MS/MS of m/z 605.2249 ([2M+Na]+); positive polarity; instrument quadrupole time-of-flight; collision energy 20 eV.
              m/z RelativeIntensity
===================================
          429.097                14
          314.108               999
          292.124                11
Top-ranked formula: C15H15F2N3O.
